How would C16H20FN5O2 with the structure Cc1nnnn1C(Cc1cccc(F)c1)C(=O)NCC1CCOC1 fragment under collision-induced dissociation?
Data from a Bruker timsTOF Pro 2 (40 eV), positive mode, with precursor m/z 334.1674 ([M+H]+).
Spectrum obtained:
[83.0493,51]
[109.0457,32]
[112.0507,9]
[113.0585,28]
[118.0658,21]
[121.0448,57]
[123.0614,23]
[136.0565,25]
[138.0718,100]
[146.0413,12]
[148.0560,12]
[149.0403,16]
[150.0710,25]
[152.0861,10]
[162.0592,16]
[177.0826,22]
[197.1164,31]
[278.1682,14]
CCS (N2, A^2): 178.4
